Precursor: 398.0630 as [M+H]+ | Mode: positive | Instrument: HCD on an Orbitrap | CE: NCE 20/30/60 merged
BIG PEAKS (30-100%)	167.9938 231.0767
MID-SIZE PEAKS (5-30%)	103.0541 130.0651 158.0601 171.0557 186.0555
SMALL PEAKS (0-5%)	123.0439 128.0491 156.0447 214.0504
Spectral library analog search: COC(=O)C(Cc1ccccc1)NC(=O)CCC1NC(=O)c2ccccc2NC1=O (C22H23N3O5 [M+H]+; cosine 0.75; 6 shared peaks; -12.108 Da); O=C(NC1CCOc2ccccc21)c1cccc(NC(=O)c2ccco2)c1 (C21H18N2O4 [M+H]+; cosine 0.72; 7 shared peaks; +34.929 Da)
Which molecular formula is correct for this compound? C19H15N3O3S2
Q: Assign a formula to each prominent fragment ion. 231.0767 C12H11N2O3+, 186.0555 C11H8NO2+, 171.0557 C10H7N2O+, 167.9938 C7H6NS2+, 158.0601 C10H8NO+
Double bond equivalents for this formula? 14
Can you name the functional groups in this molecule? amide; phenol; methoxy; nitrile; thioether; benzene ring; thiazole
Write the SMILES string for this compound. n1c(SCc2cc(C=C(C#N)C(N)=O)cc(OC)c2O)sc2ccccc12
Common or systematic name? Tyrphostin AG 825
